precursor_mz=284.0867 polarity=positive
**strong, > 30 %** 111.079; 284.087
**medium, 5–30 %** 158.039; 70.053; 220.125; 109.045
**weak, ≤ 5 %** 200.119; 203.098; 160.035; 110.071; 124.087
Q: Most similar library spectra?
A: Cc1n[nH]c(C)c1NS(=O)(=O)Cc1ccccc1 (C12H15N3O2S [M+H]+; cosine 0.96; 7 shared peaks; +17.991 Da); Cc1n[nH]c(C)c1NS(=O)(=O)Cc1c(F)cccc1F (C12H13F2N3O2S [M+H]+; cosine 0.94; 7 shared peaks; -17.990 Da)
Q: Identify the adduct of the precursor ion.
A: [M+H]+
Q: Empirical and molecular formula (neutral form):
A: C12H14FN3O2S
Q: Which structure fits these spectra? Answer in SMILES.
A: Cc1n[nH]c(C)c1NS(=O)(=O)Cc1ccc(F)cc1
Q: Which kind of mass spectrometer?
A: Bruker timsTOF Pro 2
Q: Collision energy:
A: 20 eV
Q: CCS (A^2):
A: 163.4
